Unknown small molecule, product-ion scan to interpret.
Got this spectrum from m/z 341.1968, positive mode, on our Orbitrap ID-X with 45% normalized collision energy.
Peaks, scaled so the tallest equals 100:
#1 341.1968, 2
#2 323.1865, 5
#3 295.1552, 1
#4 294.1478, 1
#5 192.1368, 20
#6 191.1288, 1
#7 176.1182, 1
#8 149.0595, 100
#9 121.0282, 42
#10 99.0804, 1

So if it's [M+H]+, the molecule itself is 341.1968 - 1.0073 = 340.1895 Da.
Only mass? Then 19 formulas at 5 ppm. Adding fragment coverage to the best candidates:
C19H24N4O2 -1.2 ppm, 100%
C11H26ClFN8O -2.0 ppm, 99%
C16H25FN4O3 -4.5 ppm, 100%
Candidate C19H24N4O2 preferred (-1.2 ppm, RDBE 10); candidates such as C16H25FN4O3 achieve the same coverage only with more heteroatom kinds.
Product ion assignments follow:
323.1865 C19H23N4O+, loss of water (H2O)
192.1368 C10H16N4+, loss of C9H9O2
149.0595 C9H9O2+, loss of C10H16N4
121.0282 C7H5O2+, loss of C12H20N4
Fragment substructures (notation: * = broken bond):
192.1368 *NCc1ccnc(N2CCCCC2)n1
149.0595 *C(=O)c1ccc(OCC)cc1
121.0282 *Oc1ccc(C(*)=O)cc1
Annotation: CCOc1ccc(C(=O)NCc2ccnc(N3CCCCC3)n2)cc1, C19H24N4O2
